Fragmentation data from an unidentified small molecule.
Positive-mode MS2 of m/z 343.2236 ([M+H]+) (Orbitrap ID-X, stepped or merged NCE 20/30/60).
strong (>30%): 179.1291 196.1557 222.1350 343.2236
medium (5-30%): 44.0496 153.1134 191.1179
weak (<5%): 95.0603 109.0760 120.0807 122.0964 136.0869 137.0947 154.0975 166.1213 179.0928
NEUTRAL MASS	342.2168
FRAGMENTS	222.1350 C10H16N5O+; 196.1557 C9H18N5+; 191.1179 C11H15N2O+; 179.1291 C9H15N4+; 179.0928 C8H11N4O+; 153.1134 C7H13N4+; 44.0496 C2H6N+
FORMULA	C18H26N6O
GROUPS	aniline nitrogen; urea; benzene ring; pyrimidine
SMILES	Cc1cc(N(C)C)nc(NCCNC(=O)Nc2ccc(C)c(C)c2)n1
